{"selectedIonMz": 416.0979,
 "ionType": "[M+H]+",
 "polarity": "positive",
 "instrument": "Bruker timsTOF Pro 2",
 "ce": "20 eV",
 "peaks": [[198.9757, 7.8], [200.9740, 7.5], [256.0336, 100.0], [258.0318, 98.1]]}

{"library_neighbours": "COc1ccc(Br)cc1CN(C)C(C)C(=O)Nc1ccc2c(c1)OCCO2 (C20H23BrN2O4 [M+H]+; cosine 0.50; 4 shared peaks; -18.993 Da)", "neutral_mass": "415.0895", "formula": "C20H22BrN3O2", "fragments": "256.0336 C11H15BrNO+; 198.9757 C8H8BrO+", "smiles": "c1(C)ccc(-c2nnc(C(C)N(C)Cc3cc(Br)ccc3OC)o2)cc1"}
